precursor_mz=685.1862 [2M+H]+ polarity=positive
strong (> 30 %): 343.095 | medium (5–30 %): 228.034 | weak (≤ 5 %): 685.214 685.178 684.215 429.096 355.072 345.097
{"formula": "C14H18N2O6S", "fragments": "343.095 C14H19N2O6S+, 228.034 C9H10NO4S+", "smiles": "O=C(O)CN(C(=O)c1ccc(OC)c(S(=O)(=O)NC)c1)C1CC1", "instrument": "Bruker timsTOF Pro 2", "collision_energy": "20 eV", "ccs": "240.6"}
